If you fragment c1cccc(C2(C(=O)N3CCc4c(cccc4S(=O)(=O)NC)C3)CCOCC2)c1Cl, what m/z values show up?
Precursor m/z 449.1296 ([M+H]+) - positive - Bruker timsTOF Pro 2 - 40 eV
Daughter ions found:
103.055 : 0.03 (C8H7+); 115.055 : 0.07 (C9H7+); 117.070 : 0.04 (C9H9+); 125.016 : 1.00 (C7H6Cl+); 129.070 : 0.04 (C10H9+); 130.076 : 0.07 (C10H10+); 138.995 : 0.05; 139.031 : 0.33 (C8H8Cl+); 141.070 : 0.09 (C11H9+); 142.078 : 0.25 (C11H10+); 151.031 : 0.60 (C9H8Cl+); 165.047 : 0.29 (C10H10Cl+); 167.025 : 0.05; 177.047 : 0.47 (C11H10Cl+); 178.043 : 0.08 (C10H9ClN+); 195.057 : 0.64 (C11H12ClO+); 196.042 : 0.03 (C9H10NO2S+); 227.085 : 0.40; 431.120 : 0.04 (C22H24ClN2O3S+); 449.131 : 0.05 (C22H26ClN2O4S+)
